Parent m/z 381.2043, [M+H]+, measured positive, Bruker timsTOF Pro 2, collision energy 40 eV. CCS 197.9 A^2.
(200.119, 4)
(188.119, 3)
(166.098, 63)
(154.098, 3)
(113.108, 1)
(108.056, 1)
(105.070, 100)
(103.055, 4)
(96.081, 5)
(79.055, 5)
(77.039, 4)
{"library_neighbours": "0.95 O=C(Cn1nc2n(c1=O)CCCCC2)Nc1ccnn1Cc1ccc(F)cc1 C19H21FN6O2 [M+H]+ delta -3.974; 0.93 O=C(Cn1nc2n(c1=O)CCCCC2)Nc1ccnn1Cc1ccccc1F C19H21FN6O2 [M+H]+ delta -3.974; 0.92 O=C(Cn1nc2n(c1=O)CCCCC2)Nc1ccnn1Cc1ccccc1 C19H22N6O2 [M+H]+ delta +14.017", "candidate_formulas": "C20H24N6O2 (+2.5 ppm), C24H28O4 (-4.6 ppm), C11H27F3N6O5 (-6.5 ppm), C18H34Cl2N2O2 (-7.1 ppm), C22H33FS2 (-9.9 ppm); 62 CHNOPSFCl formulas within 10 ppm", "formula": "C20H24N6O2", "fragments": "200.119 C12H14N3+, 166.098 C8H12N3O+, 105.070 C8H9+, 79.055 C6H7+, 77.039 C6H5+", "smiles": "Cc1cccc(Cn2nccc2NC(=O)Cn2nc3n(c2=O)CCCCC3)c1"}
